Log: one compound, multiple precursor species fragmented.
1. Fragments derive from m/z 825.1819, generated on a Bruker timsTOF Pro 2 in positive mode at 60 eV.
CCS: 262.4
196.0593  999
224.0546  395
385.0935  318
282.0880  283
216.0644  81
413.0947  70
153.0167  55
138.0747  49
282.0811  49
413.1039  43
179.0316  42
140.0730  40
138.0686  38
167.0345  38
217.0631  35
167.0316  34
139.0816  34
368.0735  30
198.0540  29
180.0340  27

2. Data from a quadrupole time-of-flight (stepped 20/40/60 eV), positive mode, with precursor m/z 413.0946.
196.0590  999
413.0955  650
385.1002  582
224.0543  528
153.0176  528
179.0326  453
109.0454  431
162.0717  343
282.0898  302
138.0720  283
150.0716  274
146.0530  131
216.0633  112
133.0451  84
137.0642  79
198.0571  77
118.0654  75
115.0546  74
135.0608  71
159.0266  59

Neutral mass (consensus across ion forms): 412.0873 from 825.1819 as [2M+H]+; 412.0873 from 413.0946 as [M+H]+
Question: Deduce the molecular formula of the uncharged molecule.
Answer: C19H16F4N2O2S
Question: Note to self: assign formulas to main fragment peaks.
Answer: from the [M+H]+ precursor, 385.1002 C18H17F4N2OS+, 224.0543 C11H11FNOS+, 196.0590 C10H11FNS+, 179.0326 C10H8FS+, 109.0454 C7H6F+
Question: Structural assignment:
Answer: O=C(Nc1cccc(C(F)(F)F)c1)C1CSC(Cc2ccccc2F)C(=O)N1
